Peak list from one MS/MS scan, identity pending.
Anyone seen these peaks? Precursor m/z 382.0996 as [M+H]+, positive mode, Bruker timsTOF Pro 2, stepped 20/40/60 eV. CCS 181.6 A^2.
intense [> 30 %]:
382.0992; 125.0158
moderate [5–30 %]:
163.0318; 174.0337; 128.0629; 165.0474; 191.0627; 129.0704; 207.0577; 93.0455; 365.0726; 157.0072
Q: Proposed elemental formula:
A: C17H20ClN3O3S
Q: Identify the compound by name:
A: 2-({[4-(3-chlorophenyl)oxan-4-yl]methyl}amino)pyridine-3-sulfonamide
Q: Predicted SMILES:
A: NS(=O)(=O)c1cccnc1NCC1(c2cccc(Cl)c2)CCOCC1
